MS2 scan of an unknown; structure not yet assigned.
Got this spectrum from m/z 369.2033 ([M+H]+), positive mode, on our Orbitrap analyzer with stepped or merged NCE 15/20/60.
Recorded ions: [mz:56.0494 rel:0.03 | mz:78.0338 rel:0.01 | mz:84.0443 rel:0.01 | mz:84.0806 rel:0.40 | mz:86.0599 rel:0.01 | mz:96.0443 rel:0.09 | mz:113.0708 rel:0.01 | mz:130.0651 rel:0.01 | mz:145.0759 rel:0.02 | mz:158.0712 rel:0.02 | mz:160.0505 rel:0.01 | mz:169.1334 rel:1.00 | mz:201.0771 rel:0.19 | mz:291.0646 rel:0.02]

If [M+H]+ is correct, the neutral compound is 369.2033 - 1.0073 = 368.1960 Da.
Mass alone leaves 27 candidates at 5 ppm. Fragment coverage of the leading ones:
C19H24N6O2 -0.1 ppm, 99%
C15H29FN2O7 +0.4 ppm, 90%
C19H32N2OS2 +1.1 ppm, 97%
Tied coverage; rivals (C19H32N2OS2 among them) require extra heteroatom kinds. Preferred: C19H24N6O2, -0.1 ppm, RDBE 11.
MS2 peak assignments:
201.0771 C10H9N4O+, loss of C9H16N2O
169.1334 C9H17N2O+, loss of C10H8N4O
96.0443 C5H6NO+, loss of C14H19N5O
84.0806 C5H10N+, loss of C14H15N5O2; tetrahydropyridinium (piperidine type)
Bond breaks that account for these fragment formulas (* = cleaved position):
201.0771 *C(=O)Nc1cc(C)nn1-c1ccccn1
169.1334 *N1CCCC(N2CCCC2=O)C1
96.0443 *C(*)N1CCCC1=O
84.0806 *C1CCCN(*)C1
Structure: Cc1cc(NC(=O)N2CCCC(N3CCCC3=O)C2)n(-c2ccccn2)n1 (C19H24N6O2).
